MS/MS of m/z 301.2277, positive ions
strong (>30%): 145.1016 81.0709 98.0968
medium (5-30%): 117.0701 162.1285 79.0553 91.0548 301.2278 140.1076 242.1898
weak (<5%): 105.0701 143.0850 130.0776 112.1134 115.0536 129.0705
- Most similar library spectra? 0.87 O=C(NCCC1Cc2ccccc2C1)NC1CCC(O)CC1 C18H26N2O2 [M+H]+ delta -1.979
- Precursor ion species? [M+H]+
- Anyone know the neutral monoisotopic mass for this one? 300.2202
- Formula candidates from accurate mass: C19H28N2O (+0.9 ppm), C16H29FN2O2 (-2.9 ppm), C14H28F4N2 (+5.2 ppm), C18H33ClO (-5.2 ppm), C12H25FN8 (+6.0 ppm); 7 CHNOPSFCl formulas within 10 ppm
- Chemical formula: C19H28N2O
- Report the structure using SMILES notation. c1cccc2c1CC(CNC1CCC(NC(C)=O)CC1)CC2
- MS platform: Bruker timsTOF Pro 2
- Energy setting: 40 eV
- CCS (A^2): 170.0
